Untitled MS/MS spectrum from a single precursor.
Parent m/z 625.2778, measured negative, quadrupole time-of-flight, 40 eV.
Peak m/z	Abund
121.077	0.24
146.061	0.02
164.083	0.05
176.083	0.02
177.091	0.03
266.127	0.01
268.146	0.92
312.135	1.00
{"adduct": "[2M-H]-", "formula": "C17H19N3O3", "smiles": "CCc1nnc(C)cc1C(=O)NC(Cc1ccccc1)C(=O)O"}
